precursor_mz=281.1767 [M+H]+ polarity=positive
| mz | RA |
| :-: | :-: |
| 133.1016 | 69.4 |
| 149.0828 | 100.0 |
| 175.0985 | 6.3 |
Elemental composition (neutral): C17H20N4
Label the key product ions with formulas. 175.0985 C9H11N4+, 149.0828 C7H9N4+, 133.1016 C10H13+
Candidate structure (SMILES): Cc1ccc(C(C)N(C)c2nc(C)cc(C#N)n2)c(C)c1
Q: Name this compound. 2-{[1-(2,4-dimethylphenyl)ethyl](methyl)amino}-6-methylpyrimidine-4-carbonitrile
Which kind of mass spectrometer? Bruker timsTOF Pro 2
Collision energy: 20 eV
Collision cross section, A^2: 167.4
